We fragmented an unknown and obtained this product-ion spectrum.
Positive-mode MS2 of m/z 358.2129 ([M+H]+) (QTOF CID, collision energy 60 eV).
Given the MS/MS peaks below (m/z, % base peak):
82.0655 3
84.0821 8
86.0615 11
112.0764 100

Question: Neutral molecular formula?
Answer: C20H27N3O3
Question: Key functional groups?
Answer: amide, lactam, benzene ring, piperidine
Question: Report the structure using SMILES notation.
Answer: CC(CC(=O)N1CCC(C(=O)Nc2ccccc2)CC1)N1CCCC1=O
